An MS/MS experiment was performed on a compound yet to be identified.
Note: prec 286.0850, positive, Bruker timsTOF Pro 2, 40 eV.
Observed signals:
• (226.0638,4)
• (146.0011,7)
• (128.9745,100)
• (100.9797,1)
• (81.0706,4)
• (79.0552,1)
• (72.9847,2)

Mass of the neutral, [M+H]+ basis: 286.0850 - 1.0073 = 285.0777 Da
formula_candidates=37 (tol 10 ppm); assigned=C13H16ClNO4; error=+3.3 ppm; rdbe=6
Assign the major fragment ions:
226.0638 C11H13ClNO2+, loss of C2H4O2
146.0011 C5H5ClNO2+, loss of C8H12O2
128.9745 C5H2ClO2+, loss of C8H15NO2
81.0706 C6H9+, loss of C7H8ClNO4
Cleaved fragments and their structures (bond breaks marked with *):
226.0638 *C1(NC(=O)c2ccc(Cl)o2)CCCCC1
146.0011 *NC(=O)c1ccc(Cl)o1
128.9745 *C(=O)c1ccc(Cl)o1
81.0706 *C1(*)CCCCC1
Conclusion: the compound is COC(=O)C1(NC(=O)c2ccc(Cl)o2)CCCCC1, formula C13H16ClNO4.
